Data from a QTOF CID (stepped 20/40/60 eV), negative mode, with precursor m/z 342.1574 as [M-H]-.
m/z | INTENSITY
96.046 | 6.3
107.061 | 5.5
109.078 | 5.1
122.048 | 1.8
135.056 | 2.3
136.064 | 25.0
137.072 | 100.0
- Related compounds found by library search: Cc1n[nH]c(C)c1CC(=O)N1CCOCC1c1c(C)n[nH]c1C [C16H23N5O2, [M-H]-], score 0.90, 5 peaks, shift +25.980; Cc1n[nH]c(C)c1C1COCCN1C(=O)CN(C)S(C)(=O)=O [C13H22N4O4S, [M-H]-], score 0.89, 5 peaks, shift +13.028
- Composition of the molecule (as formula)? C17H21N5O3
- Candidate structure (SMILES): N(C)C(=O)c1ccc(C(=O)N2CCOCC2c2c(C)n[nH]c2C)cn1
